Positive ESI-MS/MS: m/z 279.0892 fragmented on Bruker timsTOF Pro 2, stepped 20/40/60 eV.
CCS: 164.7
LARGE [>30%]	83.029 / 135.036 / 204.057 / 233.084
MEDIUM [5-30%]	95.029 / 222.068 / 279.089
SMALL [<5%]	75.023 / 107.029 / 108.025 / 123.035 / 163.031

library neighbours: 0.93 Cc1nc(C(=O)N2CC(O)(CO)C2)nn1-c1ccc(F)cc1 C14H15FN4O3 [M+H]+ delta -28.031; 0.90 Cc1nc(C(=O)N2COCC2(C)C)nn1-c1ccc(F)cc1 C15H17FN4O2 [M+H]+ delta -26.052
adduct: [M+H]+
neutral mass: 278.0815
formula: C12H11FN4O3
fragments: 233.084 C11H10FN4O+, 204.057 C10H7FN3O+, 95.029 C6H4F+
smiles: Cc1nc(C(=O)NCC(=O)O)nn1-c1ccc(F)cc1
